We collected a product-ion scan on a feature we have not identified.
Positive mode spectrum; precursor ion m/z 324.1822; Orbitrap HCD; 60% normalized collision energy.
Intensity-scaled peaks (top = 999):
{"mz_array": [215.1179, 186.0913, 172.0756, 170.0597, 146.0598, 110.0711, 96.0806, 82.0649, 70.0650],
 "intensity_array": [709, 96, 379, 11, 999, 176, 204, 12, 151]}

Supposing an [M+H]+ ion, M works out to 324.1822 - 1.0073 = 323.1749 Da.
For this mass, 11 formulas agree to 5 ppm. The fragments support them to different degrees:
C10H23ClFN9 +0.1 ppm, 100%
C18H21N5O +1.0 ppm, 100%
C15H22FN5O2 -2.6 ppm, 100%
C10H25N7O3S +3.0 ppm, 64%
C16H26N3O2P -4.1 ppm, 100%
Coverage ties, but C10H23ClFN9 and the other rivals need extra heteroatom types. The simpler C18H21N5O is right (+1.0 ppm; RDBE 11).
Fragment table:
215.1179 C13H15N2O+, loss of C5H7N3
172.0756 C11H10NO+, loss of C7H12N4
146.0598 C9H8NO+, loss of C9H14N4
110.0711 C5H8N3+, loss of C13H14N2O
96.0806 C6H10N+, loss of C12H12N4O
Structure: c1ccc2oc(C3CCCN(Cc4nnc5n4CCC5)C3)nc2c1 (C18H21N5O).
